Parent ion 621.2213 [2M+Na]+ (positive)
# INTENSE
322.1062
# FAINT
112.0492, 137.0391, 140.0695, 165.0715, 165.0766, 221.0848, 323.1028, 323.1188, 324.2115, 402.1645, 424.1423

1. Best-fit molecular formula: C17H17NO4
2. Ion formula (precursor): C34H34N2NaO8+
3. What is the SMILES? COC(=O)c1ccc(CNC(=O)c2cccc(OC)c2)cc1
4. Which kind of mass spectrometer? Bruker timsTOF Pro 2
5. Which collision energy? 20/40/60 eV combined
